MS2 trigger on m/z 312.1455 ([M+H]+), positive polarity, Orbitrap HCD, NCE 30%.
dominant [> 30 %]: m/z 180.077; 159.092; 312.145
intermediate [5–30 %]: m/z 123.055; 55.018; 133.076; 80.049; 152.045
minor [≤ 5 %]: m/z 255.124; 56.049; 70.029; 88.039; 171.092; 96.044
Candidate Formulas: C16H17N5O2 (0.0 ppm), C8H19ClFN9O (-0.9 ppm), C13H21ClF3N3 (+2.0 ppm), C13H18FN5O3 (-3.7 ppm); 14 CHNOPSFCl formulas within 5 ppm
Formula: C16H17N5O2
Smiles: Cc1nc2ccccc2n1C1CN(c2cc(=O)n(C)c(=O)[nH]2)C1
